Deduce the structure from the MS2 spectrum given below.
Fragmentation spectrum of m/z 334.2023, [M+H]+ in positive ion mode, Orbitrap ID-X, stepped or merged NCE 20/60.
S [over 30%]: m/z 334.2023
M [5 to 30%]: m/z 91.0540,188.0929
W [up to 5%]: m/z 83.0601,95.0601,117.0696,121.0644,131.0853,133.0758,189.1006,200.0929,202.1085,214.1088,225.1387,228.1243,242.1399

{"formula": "C20H23N5", "smiles": "N1(c2cc(-n3cc(C)cn3)ncn2)CCC(Cc2ccccc2)CC1"}
